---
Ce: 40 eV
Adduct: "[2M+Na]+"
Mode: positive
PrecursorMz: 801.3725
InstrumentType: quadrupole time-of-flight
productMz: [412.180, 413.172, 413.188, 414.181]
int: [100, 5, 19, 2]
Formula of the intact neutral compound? C18H26F3N3O3
